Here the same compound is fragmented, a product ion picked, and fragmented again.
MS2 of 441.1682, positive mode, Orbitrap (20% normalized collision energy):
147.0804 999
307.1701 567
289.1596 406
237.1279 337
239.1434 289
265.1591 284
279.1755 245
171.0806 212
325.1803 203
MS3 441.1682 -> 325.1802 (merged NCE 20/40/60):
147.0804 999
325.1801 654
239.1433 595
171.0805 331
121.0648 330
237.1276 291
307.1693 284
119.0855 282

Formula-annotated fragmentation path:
C21H30O8P+ -(H5O5P)-> C21H25O3+
- Precursor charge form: [M+H]+
- So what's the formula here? C21H29O8P
- What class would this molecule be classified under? Steroids and steroid derivatives / Pregnane steroids
- SMILES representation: C1(=O)C=CC2(C)C(=C1)CCC1C2C(O)CC2(C)C1CCC2(O)C(=O)COP(=O)(O)O
- Compound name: Prednisolone phosphate
